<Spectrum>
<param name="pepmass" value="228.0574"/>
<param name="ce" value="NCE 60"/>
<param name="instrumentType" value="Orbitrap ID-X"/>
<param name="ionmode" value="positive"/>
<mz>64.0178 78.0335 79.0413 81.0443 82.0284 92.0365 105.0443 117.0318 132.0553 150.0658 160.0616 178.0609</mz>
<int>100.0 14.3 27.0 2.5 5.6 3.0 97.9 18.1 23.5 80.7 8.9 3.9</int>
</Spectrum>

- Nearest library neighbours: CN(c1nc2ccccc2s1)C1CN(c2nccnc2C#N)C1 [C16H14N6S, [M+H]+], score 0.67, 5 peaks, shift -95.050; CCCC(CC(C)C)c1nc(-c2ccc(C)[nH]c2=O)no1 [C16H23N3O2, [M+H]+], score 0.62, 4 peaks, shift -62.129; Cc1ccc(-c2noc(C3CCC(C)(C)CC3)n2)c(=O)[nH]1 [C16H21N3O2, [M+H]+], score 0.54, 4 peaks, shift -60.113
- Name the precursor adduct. [M+H]+
- Composition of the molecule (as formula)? C9H7F2N3O2
- Fragment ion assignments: 178.0609 C8H8N3O2+; 150.0658 C7H8N3O+; 132.0553 C7H6N3+; 117.0318 C6H3N3+
- What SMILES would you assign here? Cn1ncc2nc(C(F)F)c(C(=O)O)cc21
